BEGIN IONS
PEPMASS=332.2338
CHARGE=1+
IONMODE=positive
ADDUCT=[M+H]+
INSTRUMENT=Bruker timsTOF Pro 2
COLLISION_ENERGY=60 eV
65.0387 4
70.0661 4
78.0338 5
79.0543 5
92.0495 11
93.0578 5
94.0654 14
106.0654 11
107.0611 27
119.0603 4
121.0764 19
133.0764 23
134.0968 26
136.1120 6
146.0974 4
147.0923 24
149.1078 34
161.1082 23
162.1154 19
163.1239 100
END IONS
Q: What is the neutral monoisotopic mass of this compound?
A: 331.2260
Q: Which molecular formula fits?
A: C19H29N3O2
Q: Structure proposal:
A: COC1CCC2OCCN(Cc3ccc(N4CCCC4)nc3)C2C1
